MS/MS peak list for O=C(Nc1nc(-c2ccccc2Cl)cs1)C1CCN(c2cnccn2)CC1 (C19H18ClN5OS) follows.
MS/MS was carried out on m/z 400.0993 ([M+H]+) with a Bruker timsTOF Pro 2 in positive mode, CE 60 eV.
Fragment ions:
strong (>30%): 108.056 134.072
medium (5-30%): 79.029 81.045 107.061 134.019 146.072 162.103 172.087 176.041 211.010
